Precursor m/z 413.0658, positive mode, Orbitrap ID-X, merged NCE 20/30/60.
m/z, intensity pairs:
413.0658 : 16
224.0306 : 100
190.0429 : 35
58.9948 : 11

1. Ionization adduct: [M+H]+
2. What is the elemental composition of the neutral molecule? C18H16N6S3
3. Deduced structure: Nc1nc(SCc2nnc(Nc3ccccc3)s2)nc2sc3c(c12)CCC3
